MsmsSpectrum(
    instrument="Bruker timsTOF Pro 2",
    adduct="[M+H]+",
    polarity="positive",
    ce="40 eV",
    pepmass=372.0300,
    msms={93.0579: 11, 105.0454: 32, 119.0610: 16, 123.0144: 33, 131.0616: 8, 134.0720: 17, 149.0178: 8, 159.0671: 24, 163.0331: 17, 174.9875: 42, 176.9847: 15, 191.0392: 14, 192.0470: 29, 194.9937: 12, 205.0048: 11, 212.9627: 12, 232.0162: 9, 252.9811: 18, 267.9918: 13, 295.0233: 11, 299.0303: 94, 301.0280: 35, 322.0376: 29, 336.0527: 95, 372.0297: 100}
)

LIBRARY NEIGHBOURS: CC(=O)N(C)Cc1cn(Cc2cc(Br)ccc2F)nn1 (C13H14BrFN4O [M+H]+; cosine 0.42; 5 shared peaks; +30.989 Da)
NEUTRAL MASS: 371.0219
FORMULA: C14H9ClF3N5S
PRECURSOR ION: C14H10ClF3N5S+
FRAGMENTS: 336.0527 C14H9F3N5S+; 322.0376 C13H7F3N5S+; 212.9627 C6H3ClF3NS+; 191.0392 C8H7N4S+; 159.0671 C8H7N4+
SMILES: Cn1c(Sc2ncc(C(F)(F)F)cc2Cl)nnc1-c1ccncc1
